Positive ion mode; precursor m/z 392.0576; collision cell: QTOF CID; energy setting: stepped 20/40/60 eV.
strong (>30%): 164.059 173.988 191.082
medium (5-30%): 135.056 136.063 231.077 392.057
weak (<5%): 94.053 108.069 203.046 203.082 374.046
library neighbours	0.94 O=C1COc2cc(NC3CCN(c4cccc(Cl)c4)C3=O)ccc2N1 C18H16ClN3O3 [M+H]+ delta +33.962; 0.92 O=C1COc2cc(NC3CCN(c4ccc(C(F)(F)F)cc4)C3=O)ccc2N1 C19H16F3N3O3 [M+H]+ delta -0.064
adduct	[M+H]+
neutral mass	391.0490
formula	C18H15Cl2N3O3
precursor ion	C18H16Cl2N3O3+
neutral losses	H2O (water) to 374.046
groups	lactam, aniline nitrogen, benzene ring, aryl chloride
smiles	O=C1COc2cc(NC3CCN(c4ccc(Cl)cc4Cl)C3=O)ccc2N1
